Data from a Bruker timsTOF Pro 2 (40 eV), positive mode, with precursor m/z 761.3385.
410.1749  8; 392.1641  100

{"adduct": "[2M+Na]+", "formula": "C19H25F2NO4", "fragments": "392.1641 C19H25F2NNaO4+"}
